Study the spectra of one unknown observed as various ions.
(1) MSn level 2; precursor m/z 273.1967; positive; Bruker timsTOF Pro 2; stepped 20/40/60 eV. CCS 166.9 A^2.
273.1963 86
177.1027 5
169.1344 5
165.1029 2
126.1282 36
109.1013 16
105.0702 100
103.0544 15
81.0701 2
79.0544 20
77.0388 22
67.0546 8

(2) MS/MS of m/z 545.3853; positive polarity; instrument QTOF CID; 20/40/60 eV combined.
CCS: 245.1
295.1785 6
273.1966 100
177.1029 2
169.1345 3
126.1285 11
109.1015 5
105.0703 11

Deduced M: 272.1894 from 273.1967 as [M+H]+, 272.1890 from 545.3853 as [2M+H]+.
1. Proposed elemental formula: C17H24N2O
2. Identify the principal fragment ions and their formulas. from the [2M+H]+ precursor, 273.1966 C17H25N2O+, 126.1285 C8H16N+, 109.1015 C8H13+, 105.0703 C8H9+
3. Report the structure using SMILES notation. CC(NC(=O)NCCC1=CCCCC1)c1ccccc1
